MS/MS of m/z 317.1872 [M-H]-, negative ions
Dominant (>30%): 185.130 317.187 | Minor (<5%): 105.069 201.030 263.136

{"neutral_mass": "318.1943", "candidate_formulas": "C18H26N2O3 (+0.4 ppm), C18H29ClF2 (+5.9 ppm), C18H26F4 (-8.1 ppm); 16 CHNOPSFCl formulas within 10 ppm", "formula": "C18H26N2O3", "fragments": "185.130 C9H17N2O2-; 105.069 C8H9-", "smiles": "Cc1ccc(CC(=O)N2CCCC(N(C)CC(=O)O)CC2)cc1", "instrument": "Bruker timsTOF Pro 2", "collision_energy": "20/40/60 eV combined", "ccs": "199.6"}
